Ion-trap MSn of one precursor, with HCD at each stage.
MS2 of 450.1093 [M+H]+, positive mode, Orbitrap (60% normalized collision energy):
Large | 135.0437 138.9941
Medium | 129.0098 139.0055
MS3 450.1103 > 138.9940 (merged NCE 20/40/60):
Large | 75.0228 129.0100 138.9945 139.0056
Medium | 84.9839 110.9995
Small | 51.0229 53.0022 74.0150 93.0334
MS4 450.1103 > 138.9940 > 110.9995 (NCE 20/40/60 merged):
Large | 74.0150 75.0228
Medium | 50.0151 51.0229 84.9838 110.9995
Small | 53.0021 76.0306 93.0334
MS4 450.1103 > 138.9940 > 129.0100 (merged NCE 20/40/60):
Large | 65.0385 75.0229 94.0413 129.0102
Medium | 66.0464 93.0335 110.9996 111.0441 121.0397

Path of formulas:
C25H21ClNO5+ -(C18H17NO4)-> C7H4ClO+ -(CO)-> C6H4Cl+
From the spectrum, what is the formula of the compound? C25H20ClNO5. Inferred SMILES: CC(C(=O)c1ccc(Cl)cc1)C1(O)C(=O)N(Cc2ccc3c(c2)OCO3)c2ccccc21.
